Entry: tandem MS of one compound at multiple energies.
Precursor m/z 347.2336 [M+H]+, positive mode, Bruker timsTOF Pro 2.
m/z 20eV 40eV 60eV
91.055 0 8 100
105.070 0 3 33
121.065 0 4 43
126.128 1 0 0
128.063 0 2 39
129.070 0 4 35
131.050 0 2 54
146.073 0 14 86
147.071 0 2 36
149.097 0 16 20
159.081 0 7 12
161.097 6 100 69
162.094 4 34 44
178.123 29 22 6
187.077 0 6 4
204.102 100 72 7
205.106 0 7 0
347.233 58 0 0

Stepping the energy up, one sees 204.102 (C12H14NO2+) lose its lead to 91.055 (C7H7+).
Fragments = 204.102 C12H14NO2+, 178.123 C11H16NO+, 162.094 C10H12NO+, 161.097 C11H13O+, 159.081 C11H11O+, 149.097 C10H13O+, 146.073 C10H10O+, 131.050 C9H7O+
Formula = C20H30N2O3
Smiles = COc1cccc2c1CCN(C(=O)NCCC1CCOC(C)C1)CC2
